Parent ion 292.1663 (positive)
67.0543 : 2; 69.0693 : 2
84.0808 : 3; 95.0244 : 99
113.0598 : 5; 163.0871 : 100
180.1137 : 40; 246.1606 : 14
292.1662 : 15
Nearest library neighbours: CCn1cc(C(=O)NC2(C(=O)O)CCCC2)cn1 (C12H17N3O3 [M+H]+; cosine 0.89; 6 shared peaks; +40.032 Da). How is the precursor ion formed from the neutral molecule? [M+H]+. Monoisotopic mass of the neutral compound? 291.1583. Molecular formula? C15H21N3O3. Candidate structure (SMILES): CC(NC(=O)c1ccn(C2CCCC2)n1)(C(=O)O)C1CC1. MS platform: Bruker timsTOF Pro 2. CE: stepped 20/40/60 eV. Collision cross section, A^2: 170.0.
